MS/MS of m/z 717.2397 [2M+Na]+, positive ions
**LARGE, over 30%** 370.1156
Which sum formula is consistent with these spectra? C15H17F4N3O2
Molecular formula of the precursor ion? C30H34F8N6NaO4+
Instrument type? Bruker timsTOF Pro 2
Collision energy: stepped 20/40/60 eV
Collision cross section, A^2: 237.4
